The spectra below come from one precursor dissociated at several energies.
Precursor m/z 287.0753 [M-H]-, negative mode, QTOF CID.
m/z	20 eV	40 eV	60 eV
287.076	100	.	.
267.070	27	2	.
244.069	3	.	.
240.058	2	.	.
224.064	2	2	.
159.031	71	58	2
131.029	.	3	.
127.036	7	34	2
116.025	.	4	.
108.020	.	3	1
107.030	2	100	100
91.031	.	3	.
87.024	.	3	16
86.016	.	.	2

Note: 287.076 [C14H9F2N4O-] is the top peak at low CE, replaced by 107.030 [C7H4F-] once the energy is high.
{"fragments": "267.070 C14H8FN4O-; 159.031 C7H3N4O-; 127.036 C7H5F2-; 107.030 C7H4F-; 87.024 C7H3-", "formula": "C14H10F2N4O", "smiles": "Cc1cc(C(=O)Nc2ccc3nncn3c2)c(F)cc1F"}
